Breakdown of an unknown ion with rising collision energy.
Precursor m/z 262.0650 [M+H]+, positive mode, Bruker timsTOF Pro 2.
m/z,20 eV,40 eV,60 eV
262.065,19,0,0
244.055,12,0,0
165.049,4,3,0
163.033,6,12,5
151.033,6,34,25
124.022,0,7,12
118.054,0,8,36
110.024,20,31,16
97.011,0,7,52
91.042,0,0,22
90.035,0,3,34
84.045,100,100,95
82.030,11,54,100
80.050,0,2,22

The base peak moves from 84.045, C4H6NO+, at the lowest energy to 82.030, C4H4NO+, at the highest.
FRAGMENTS: 244.055 C12H10N3OS+; 163.033 C8H7N2S+; 151.033 C7H7N2S+; 124.022 C6H6NS+; 110.024 C5H4NO2+; 84.045 C4H6NO+; 82.030 C4H4NO+
FORMULA: C12H11N3O2S
SMILES: Cc1cc(C(=O)Nc2sc(C)c(C)c2C#N)on1
